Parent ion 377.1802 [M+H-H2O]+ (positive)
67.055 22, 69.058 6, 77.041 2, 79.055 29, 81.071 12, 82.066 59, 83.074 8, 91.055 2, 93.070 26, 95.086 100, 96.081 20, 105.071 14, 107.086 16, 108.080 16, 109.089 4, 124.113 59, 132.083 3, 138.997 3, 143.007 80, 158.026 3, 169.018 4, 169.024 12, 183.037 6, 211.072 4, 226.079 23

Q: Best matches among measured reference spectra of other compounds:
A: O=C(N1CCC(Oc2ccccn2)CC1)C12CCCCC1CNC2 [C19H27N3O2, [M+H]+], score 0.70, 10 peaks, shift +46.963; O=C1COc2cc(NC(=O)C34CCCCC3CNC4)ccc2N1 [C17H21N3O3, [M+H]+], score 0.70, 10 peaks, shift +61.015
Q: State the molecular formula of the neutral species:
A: C21H28ClFN2O2
Q: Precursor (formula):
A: C21H27ClFN2O+
Q: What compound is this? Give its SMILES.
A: O=C(NCC1(c2cccc(Cl)c2F)CCCC1)N1CCC(O)(C2CC2)CC1
Q: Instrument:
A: Bruker timsTOF Pro 2
Q: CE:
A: 40 eV
Q: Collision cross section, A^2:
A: 191.4
